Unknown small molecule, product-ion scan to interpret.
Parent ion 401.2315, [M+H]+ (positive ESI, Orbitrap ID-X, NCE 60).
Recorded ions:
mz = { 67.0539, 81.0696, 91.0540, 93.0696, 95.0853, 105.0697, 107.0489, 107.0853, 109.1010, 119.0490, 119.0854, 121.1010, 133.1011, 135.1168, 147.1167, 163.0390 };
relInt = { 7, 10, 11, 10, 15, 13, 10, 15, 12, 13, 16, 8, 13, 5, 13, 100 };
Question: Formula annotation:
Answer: C24H32O5
Question: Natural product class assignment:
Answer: Shikimates and Phenylpropanoids / Coumarins / Simple coumarins
Question: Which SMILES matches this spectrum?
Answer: CC1(O)CCC2C(C)(C)C(O)CCC2(C)C1COc1ccc2ccc(=O)oc2c1
Question: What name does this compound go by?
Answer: 7-[(2,6-dihydroxy-2,5,5,8a-tetramethyl-3,4,4a,6,7,8-hexahydro-1H-naphthalen-1-yl)methoxy]chromen-2-one
Question: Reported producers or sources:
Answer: Ferula assa-foetida, Ferula sinaica, Ferula sinkiangensis, among others
